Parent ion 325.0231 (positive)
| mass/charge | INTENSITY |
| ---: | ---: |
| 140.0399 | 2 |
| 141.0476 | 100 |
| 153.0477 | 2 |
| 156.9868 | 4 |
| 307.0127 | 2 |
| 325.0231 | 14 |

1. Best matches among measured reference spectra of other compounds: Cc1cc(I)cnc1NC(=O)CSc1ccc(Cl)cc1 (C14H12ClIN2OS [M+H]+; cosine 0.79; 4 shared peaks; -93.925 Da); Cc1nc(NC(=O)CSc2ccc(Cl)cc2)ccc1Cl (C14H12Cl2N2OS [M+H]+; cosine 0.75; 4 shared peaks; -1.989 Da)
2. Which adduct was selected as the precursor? [M+H]+
3. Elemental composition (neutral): C14H13ClN2OS2
4. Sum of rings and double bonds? 9
5. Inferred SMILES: O=C(CSc1ccc(Cl)cc1)Nc1nc2c(s1)CCC2
6. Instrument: Orbitrap ID-X
7. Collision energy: NCE 30%
